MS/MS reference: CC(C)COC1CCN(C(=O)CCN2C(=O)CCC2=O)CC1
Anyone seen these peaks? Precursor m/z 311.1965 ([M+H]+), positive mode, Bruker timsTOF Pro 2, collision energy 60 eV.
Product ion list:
medium [5–30 %]: 109.077 91.055 97.076 77.039
large [> 30 %]: 84.081 84.045 126.056 100.040 112.040 123.093 95.062 121.066
